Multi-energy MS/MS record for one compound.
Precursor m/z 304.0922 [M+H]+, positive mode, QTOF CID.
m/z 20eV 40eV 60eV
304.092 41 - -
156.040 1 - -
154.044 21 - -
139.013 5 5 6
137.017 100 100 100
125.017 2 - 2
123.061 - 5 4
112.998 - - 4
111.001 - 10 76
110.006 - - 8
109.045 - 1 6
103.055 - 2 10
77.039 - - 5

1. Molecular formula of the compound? C15H14FN3OS
2. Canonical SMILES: O=C(CCc1ccccc1F)NCc1cn2ccsc2n1
